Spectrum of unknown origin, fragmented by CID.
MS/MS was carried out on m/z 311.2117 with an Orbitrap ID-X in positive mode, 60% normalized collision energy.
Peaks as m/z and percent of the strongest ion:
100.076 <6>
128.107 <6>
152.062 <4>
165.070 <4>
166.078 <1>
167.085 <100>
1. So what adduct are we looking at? [M+H]+
2. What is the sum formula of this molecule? C20H26N2O
3. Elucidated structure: c1ccc(-c2ccc(CNCCCN3CCOCC3)cc2)cc1
